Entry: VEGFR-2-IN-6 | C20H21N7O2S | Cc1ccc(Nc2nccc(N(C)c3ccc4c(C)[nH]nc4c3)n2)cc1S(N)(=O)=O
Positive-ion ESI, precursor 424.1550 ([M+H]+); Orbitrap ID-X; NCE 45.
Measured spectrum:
```text
343.167|100 C20H19N6+
328.143|21 C19H16N6+
302.140|18
184.087|16 C11H10N3+
196.087|13 C12H10N3+
327.136|12 C19H15N6+
424.155|10 C20H22N7O2S+
186.102|9
```
